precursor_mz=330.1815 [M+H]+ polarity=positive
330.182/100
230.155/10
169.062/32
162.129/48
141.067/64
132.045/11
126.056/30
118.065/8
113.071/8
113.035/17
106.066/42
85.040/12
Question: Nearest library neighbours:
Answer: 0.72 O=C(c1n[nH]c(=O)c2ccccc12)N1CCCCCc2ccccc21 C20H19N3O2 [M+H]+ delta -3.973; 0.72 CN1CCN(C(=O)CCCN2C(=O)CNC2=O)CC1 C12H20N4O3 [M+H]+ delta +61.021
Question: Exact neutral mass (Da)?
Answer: 329.1739
Question: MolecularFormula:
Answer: C18H23N3O3
Question: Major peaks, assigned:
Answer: 169.062 C7H9N2O3+; 162.129 C11H16N+; 141.067 C6H9N2O2+; 132.045 C8H6NO+; 126.056 C6H8NO2+; 113.035 C4H5N2O2+; 106.066 C7H8N+; 85.040 C3H5N2O+
Question: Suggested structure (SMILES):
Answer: O=C1CNC(=O)N1CCCC(=O)N1CCCCCc2ccccc21
Question: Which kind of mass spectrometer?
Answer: Bruker timsTOF Pro 2
Question: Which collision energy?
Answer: 20/40/60 eV combined
Question: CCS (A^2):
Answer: 177.7
